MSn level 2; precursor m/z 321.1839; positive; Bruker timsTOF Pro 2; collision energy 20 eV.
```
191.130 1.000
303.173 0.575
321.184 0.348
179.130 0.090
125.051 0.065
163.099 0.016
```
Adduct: [M+H]+
Candidate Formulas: C15H21FN6O (+1.7 ppm), C13H26FN4O2P (-3.5 ppm), C16H29ClO4 (+3.7 ppm), C10H24N8O2S (+7.3 ppm); 26 CHNOPSFCl formulas within 10 ppm
Formula: C15H21FN6O
Neutral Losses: H2O (water) to 303.173
Groups: alcohol, pyridine, aryl fluoride
Smiles: CN(C)c1nnc(C2CC(O)C(CNc3ccc(F)cn3)C2)[nH]1
